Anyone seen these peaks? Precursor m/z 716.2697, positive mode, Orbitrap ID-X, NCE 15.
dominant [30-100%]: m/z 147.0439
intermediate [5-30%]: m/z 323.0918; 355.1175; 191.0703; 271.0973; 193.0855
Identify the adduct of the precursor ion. [M+NH4]+. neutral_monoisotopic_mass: 698.2363. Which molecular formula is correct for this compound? C39H38O12. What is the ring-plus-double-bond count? 21. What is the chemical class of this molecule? Lignans, neolignans and related compounds. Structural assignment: COc1cc(C(O)C(COC(=O)C=Cc2ccc(O)cc2)Oc2c(OC)cc(C=CCOC(=O)C=Cc3ccc(O)cc3)cc2OC)ccc1O. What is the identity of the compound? Dadahol A. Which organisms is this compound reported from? Artocarpus lacucha, Artocarpus dadah.
